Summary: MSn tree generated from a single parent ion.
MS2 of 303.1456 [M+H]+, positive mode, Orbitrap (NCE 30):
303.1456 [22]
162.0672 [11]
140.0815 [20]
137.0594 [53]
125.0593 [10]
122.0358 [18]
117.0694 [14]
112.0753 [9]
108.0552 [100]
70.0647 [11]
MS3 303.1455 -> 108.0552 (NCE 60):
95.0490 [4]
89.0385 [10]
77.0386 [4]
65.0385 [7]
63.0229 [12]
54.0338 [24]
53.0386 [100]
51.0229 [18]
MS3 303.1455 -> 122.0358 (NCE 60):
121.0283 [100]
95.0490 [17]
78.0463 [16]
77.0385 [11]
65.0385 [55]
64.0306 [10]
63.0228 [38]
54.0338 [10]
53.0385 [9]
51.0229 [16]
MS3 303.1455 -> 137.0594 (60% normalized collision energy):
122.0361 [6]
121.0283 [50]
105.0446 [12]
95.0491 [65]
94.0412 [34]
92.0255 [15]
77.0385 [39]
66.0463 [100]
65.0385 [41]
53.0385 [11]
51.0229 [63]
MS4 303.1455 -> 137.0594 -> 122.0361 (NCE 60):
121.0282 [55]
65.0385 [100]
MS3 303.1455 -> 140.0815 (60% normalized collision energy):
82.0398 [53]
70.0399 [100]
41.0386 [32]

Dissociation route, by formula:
C15H19N4O3+ -(C10H13NO3)-> C5H6N3+
C15H19N4O3+ -(C7H10N4O)-> C8H9O2+ -(CH3)-> C7H6O2+
Give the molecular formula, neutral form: C15H18N4O3
SMILES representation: COc1ccccc1OCC(=O)N1CC(Cn2ccnn2)C1
